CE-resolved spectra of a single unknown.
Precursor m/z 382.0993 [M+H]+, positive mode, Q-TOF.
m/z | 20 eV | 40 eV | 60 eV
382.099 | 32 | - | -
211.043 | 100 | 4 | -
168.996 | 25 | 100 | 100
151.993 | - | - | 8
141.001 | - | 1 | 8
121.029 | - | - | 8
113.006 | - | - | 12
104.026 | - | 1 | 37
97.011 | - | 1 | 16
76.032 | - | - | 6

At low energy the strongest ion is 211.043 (C10H11O3S+), but at high energy 168.996 (C7H5O3S+) outgrows it.
Q: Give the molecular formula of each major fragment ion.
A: 211.043 C10H11O3S+; 168.996 C7H5O3S+; 113.006 C5H5OS+; 97.011 C5H5S+
Q: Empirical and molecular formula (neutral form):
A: C17H20ClN3O3S
Q: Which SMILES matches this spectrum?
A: c1c(Cl)cnn1C1CCN(C(=O)c2ccccc2S(=O)(=O)CCC)C1
